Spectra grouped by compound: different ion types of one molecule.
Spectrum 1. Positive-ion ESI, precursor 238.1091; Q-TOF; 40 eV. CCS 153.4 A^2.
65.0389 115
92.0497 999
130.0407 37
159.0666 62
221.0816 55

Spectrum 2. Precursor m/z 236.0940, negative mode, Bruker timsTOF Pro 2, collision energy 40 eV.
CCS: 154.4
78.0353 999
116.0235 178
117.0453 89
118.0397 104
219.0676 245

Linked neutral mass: 237.1018 from 238.1091 as [M+H]+, 237.1013 from 236.0940 as [M-H]-
1. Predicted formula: C13H11N5
2. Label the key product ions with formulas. from the [M-H]- precursor, 219.0676 C13H7N4-, 78.0353 C5H4N-
3. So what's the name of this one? N-[(pyridin-3-yl)methyl]pyrido[2,3-b]pyrazin-6-amine
4. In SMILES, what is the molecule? c1cncc(CNc2ccc3nccnc3n2)c1
